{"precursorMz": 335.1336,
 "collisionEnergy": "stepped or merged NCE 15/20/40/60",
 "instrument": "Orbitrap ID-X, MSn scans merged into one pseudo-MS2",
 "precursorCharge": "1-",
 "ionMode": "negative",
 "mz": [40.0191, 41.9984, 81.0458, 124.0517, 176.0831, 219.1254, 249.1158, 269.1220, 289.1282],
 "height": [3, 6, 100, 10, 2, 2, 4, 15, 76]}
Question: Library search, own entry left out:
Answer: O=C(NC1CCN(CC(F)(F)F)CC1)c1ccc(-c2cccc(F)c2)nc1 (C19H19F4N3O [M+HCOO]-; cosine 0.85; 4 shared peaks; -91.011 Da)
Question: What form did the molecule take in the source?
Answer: [M+HCOO]-
Question: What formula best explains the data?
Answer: C12H17F3N4O
Question: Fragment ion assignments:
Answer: 289.1282 C12H16F3N4O-, 269.1220 C12H15F2N4O-, 124.0517 C5H6N3O-, 81.0458 C4H5N2-, 41.9984 CNO-
Question: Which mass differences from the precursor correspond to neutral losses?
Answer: CH2O2 (formic acid from the adduct) to 289.1282
Question: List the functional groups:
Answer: amide; tertiary amine; piperidine; imidazole; trifluoromethyl
Question: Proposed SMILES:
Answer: C(=O)(NC1CCN(CC(F)(F)F)CC1)c1cnc(C)[nH]1
Question: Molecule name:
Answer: 2-methyl-N-[1-(2,2,2-trifluoroethyl)piperidin-4-yl]-1H-imidazole-4-carboxamide
